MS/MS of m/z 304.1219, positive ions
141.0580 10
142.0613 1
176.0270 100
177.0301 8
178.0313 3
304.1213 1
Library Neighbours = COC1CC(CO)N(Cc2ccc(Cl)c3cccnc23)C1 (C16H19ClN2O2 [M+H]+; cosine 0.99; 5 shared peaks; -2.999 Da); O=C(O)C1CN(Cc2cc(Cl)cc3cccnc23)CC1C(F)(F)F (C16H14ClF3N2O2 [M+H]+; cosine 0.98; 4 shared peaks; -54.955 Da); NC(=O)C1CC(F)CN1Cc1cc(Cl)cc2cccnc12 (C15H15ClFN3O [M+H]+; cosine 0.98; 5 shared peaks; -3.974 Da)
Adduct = [M+H]+
Formula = C16H18ClN3O
Precursor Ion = C16H19ClN3O+
Fragments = 176.0270 C10H7ClN+; 141.0580 C10H7N+
Groups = amide; tertiary amine; benzene ring; pyridine; pyrrolidine; aryl chloride
Name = 2-{1-[(6-chloroquinolin-8-yl)methyl]pyrrolidin-3-yl}acetamide
Smiles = C(N)(=O)CC1CCN(Cc2cc(Cl)cc3cccnc23)C1
Instrument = Bruker timsTOF Pro 2
Collision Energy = 40 eV
Ccs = 166.3
